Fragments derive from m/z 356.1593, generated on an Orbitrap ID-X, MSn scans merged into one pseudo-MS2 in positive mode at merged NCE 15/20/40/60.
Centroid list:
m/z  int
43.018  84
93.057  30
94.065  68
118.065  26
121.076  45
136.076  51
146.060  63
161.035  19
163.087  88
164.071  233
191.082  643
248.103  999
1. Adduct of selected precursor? [M+H]+
2. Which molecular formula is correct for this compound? C19H21N3O4
3. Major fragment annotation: 248.103 C12H14N3O3+, 191.082 C10H11N2O2+, 163.087 C9H11N2O+
4. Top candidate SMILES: COc1ccc(C2=C(C(C)=O)C(C)Nc3c2c(=O)n(C)c(=O)n3C)cc1
